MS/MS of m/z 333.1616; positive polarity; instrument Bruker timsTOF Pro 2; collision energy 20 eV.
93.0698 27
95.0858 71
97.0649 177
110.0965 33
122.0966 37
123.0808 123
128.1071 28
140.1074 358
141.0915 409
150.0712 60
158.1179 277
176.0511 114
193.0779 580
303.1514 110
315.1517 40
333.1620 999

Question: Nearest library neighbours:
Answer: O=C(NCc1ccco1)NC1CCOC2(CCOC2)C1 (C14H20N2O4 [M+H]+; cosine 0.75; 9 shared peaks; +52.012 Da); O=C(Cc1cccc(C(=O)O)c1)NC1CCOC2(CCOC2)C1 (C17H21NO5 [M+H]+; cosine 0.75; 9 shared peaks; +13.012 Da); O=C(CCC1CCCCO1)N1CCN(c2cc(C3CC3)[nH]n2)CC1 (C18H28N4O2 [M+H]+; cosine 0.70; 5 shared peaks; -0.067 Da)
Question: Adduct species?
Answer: [M+H]+
Question: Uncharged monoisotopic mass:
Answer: 332.1536
Question: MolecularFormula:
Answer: C18H21FN2O3
Question: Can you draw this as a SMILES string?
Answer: Cc1ccc(F)c2[nH]c(C(=O)NC3CCOC34CCOCC4)cc12
